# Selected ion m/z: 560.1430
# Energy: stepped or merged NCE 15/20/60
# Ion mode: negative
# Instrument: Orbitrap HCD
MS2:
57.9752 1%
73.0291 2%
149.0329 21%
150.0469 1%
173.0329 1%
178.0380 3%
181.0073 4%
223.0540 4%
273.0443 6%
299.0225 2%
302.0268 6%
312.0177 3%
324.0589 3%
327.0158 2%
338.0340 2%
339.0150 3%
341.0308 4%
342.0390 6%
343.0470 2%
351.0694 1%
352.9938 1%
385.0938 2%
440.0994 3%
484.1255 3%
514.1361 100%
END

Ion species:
[M+HCOO]-
Elemental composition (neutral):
C21H24F3N5O5S
Proposed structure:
Cc1[nH]nc(C(F)(F)F)c1Cc1sc2c(c1C(=O)N1CC(C)(O)CO1)c(=O)n(C)c(=O)n2C(C)C
